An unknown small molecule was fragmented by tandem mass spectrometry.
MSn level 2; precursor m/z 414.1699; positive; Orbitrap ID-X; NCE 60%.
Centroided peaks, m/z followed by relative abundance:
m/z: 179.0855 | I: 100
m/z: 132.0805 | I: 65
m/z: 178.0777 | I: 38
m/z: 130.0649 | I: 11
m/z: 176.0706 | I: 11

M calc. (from [M+H]+): 414.1699 - 1.0073 = 413.1626 Da
Within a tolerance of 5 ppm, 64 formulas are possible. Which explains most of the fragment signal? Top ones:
C26H23NO4 -0.2 ppm, 100%
C16H21F2N7O4 +0.8 ppm, 100%
C19H23N7O2S -1.9 ppm, 100%
C21H24ClN5O2 +1.9 ppm, 100%
C20H24N5O3P +2.3 ppm, 100%
Tie-break: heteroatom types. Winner C26H23NO4 (-0.2 ppm, RDBE 16); runner-up C16H21F2N7O4 needs more element kinds.
My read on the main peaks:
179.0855 C14H11+, loss of C12H13NO4
178.0777 C14H10+, loss of C12H14NO4
176.0706 C10H10NO2+, loss of C16H14O2
132.0805 C9H10N+, loss of C17H14O4
130.0649 C9H8N+, loss of C17H16O4
Observed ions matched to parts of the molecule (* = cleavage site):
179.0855 *CC1c2ccccc2-c2ccccc21
178.0777 *CC1c2ccccc2-c2ccccc21
176.0706 *OC(=O)N1Cc2ccccc2CC1*
132.0805 *C1Cc2ccccc2CN1*
Everything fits c12ccccc1CC(CC(=O)O)N(C(=O)OCC1c3ccccc3-c3ccccc31)C2, a C26H23NO4 molecule.
